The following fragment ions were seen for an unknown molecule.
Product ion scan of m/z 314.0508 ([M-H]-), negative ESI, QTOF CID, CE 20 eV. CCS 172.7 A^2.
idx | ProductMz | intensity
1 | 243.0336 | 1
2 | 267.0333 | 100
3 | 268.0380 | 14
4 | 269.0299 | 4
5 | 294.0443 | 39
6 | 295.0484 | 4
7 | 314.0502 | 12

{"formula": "C16H11ClFN3O", "smiles": "O=C(Nc1ccc(Cl)cc1F)c1ccc(-n2cccn2)cc1"}
